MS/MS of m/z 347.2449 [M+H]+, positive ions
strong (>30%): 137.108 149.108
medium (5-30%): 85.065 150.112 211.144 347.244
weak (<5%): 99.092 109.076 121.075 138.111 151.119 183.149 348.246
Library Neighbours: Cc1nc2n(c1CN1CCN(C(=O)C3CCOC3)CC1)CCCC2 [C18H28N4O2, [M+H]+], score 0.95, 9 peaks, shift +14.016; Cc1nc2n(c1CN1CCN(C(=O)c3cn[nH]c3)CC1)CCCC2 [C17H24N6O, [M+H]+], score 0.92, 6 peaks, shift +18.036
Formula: C19H30N4O2
Fragments: 211.144 C11H19N2O2+, 149.108 C9H13N2+, 137.108 C8H13N2+, 99.092 C5H11N2+, 85.065 C5H9O+
Groups: amide, tertiary amine, piperazine, imidazole
Name: 1-({2-methyl-5H,6H,7H,8H-imidazo[1,2-a]pyridin-3-yl}methyl)-4-(3-methyloxolane-2-carbonyl)piperazine
Smiles: Cc1nc2n(c1CN1CCN(C(=O)C3OCCC3C)CC1)CCCC2
Instrument: Bruker timsTOF Pro 2
Collision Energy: 40 eV
Ccs: 189.4
